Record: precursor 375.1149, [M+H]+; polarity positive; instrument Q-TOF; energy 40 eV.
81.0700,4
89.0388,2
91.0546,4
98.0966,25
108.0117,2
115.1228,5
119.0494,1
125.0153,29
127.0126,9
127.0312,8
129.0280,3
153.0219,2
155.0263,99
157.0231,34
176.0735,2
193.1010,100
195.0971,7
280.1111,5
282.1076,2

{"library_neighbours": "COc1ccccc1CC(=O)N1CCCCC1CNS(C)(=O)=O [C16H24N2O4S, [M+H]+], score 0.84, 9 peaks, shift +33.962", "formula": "C16H23ClN2O4S", "fragments": "155.0263 C8H8ClO+; 125.0153 C7H6Cl+; 98.0966 C6H12N+", "groups": "amide; methoxy; sulfonamide; benzene ring; piperidine; aryl chloride", "smiles": "COc1ccc(Cl)cc1CC(=O)N1CCCCC1CNS(C)(=O)=O"}
